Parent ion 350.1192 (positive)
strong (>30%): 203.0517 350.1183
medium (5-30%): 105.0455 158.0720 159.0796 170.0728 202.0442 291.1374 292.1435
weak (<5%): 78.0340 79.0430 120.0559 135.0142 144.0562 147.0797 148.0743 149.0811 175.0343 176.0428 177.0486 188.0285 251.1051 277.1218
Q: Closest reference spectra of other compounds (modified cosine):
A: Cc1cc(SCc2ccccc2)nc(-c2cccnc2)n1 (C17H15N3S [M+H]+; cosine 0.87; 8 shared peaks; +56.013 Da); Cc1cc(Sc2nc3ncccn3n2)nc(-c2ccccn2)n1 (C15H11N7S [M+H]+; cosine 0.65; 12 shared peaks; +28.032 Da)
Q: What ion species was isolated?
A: [M+H]+
Q: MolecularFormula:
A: C17H15N7S
Q: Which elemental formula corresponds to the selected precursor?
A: C17H16N7S+
Q: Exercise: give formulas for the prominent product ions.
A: 203.0517 C10H9N3S+; 202.0442 C10H8N3S+; 170.0728 C10H8N3+; 158.0720 C9H8N3+
Q: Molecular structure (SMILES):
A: Cc1cc(Sc2nc3nc(C)cc(C)n3n2)nc(-c2cccnc2)n1
Q: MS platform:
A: Bruker timsTOF Pro 2
Q: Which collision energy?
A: 20/40/60 eV combined
Q: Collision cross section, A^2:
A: 186.6
